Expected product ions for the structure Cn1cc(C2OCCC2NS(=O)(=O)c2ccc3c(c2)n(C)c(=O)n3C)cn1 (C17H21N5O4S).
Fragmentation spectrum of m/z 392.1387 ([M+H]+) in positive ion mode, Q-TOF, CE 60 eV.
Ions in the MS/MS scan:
strong (>30%): 118.0532 [C7H6N2+] 133.0773 [C8H9N2+] 149.0707 [C8H9N2O+] 161.0704 [C9H9N2O+] 177.0648
medium (5-30%): 92.0496 [C6H6N+] 95.0611 [C5H7N2+] 106.0623 107.0610 [C6H7N2+] 109.0763 [C6H9N2+] 133.0710 148.0850
Collision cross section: 199.0
